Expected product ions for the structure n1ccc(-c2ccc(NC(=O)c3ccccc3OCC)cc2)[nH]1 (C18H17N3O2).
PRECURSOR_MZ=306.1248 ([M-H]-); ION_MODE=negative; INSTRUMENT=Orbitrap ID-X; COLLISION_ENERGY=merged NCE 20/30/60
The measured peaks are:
- above 30% of base peak: 278.093 [C16H12N3O2-],158.072 [C9H8N3-],306.124 [C18H16N3O2-]
- 5-30%: 115.008,184.051 [C10H6N3O-],93.035 [C6H5O-],130.066
